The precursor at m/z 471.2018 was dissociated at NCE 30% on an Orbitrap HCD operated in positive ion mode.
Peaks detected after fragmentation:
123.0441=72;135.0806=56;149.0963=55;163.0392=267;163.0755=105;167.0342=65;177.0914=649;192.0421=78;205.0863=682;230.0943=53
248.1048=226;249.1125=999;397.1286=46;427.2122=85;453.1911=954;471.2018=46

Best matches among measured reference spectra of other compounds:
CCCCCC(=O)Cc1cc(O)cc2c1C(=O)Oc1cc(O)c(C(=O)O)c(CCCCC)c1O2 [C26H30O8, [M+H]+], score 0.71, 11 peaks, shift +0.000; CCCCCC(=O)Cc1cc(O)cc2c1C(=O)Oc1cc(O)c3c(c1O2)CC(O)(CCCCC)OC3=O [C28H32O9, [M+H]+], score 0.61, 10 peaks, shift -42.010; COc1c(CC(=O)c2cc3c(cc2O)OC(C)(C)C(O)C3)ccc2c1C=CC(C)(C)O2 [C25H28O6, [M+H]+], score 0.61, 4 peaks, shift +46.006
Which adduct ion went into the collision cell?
[M+H]+
Monoisotopic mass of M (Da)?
470.1941
Molecular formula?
C26H30O8
Fragment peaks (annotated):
453.1911 C26H29O7+, 249.1125 C14H17O4+, 205.0863 C12H13O3+
Losses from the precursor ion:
H2O (water) to 453.1911
Compound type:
Phenylpropanoids and polyketides / Isocoumarins and derivatives
Top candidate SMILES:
CCCCCc1cc2cc(O)cc(Oc3c(O)cc(O)c(C(=O)O)c3CCCCC)c2c(=O)o1
